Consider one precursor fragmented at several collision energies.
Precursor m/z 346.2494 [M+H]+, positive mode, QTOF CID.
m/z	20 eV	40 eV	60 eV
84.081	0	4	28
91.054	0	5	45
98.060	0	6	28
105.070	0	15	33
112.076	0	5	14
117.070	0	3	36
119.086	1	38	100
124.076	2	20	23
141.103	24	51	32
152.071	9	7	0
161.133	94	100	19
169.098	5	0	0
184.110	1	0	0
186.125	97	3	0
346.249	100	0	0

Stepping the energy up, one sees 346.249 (C20H32N3O2+) lose its lead to 119.086 (C9H11+).
fragments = 186.125 C8H16N3O2+; 161.133 C12H17+; 141.103 C7H13N2O+; 124.076 C7H10NO+; 119.086 C9H11+; 117.070 C9H9+; 112.076 C6H10NO+; 105.070 C8H9+
formula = C20H31N3O2
smiles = CC(C)Cc1ccc(C(C)NC(=O)CN2CCCC(C(N)=O)C2)cc1
